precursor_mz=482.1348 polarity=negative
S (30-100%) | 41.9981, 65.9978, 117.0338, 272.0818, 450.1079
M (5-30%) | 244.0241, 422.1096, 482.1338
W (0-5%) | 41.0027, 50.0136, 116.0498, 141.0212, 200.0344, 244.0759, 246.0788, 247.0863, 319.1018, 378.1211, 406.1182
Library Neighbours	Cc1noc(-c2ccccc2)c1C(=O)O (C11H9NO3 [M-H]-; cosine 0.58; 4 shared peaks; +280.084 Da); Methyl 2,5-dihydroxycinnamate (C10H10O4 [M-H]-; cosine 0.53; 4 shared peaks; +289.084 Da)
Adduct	[M-H]-
Formula	C27H21N3O6
Diagnostic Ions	41.9981 = cyanate
Smiles	COC(=O)c1ccc(C(=O)OC)c(NC(=O)c2c(-c3ccccc3)c(-c3ccccc3)n[nH]c2=O)c1
Instrument	Orbitrap ID-X
Collision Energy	stepped or merged NCE 20/30/60
